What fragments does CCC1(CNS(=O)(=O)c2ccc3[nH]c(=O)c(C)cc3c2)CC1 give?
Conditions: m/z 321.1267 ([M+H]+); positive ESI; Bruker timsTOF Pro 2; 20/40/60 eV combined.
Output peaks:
+++ 30-100%	159.068, 239.049, 321.127
++ 5-30%	114.047, 140.050, 141.058, 142.065, 221.038
+ 0-5%	79.980, 115.055, 130.065, 158.061
CCS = 183.9
